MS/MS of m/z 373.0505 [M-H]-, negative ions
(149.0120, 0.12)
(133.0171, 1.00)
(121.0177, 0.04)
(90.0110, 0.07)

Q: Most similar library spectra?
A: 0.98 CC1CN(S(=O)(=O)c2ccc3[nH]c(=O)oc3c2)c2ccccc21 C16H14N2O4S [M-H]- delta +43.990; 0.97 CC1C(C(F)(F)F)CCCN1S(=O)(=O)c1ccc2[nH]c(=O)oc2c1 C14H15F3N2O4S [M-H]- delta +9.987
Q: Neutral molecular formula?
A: C17H14N2O6S
Q: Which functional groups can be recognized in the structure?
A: ester; methoxy; aniline nitrogen; sulfonamide; benzene ring
Q: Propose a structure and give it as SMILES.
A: COC(=O)c1ccc2c(c1)CCN2S(=O)(=O)c1ccc2[nH]c(=O)oc2c1
Q: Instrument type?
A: Bruker timsTOF Pro 2
Q: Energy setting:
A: 60 eV
Q: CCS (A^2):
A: 186.7
